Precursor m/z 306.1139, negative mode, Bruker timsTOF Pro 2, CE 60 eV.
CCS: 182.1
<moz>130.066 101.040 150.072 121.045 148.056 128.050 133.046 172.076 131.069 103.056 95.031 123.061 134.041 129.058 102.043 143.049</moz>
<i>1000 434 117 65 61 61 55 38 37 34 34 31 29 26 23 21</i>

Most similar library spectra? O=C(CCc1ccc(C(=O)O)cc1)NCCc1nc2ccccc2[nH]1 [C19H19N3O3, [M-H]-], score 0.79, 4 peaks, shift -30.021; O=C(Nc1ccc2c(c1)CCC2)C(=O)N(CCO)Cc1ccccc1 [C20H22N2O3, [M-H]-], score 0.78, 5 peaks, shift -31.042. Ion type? [M-H]-. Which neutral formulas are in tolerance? C16H18FNO4 (-2.6 ppm), C8H20ClF2N5O3 (-3.6 ppm), C11H21F4NO2S (-5.7 ppm), C13H19F2NO5 (-6.4 ppm), C17H14FN5 (-7.0 ppm); 37 CHNOPSFCl formulas within 10 ppm. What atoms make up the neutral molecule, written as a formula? C16H18FNO4. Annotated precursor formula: C16H17FNO4-. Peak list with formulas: 150.072 C9H9FN-; 130.066 C9H8N-; 101.040 C8H5-. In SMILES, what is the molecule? O=C(O)c1cc2c(cc1F)CCN(C(=O)CC1(O)CCC1)C2.
